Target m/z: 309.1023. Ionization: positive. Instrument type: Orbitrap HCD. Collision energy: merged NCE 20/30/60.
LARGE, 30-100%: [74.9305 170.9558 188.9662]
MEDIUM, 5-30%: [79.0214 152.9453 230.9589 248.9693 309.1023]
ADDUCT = [M+Na]+
FORMULA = C16H18N2OS
SMILES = CC1(C)CC1C(=O)NCc1csc(-c2ccccc2)n1
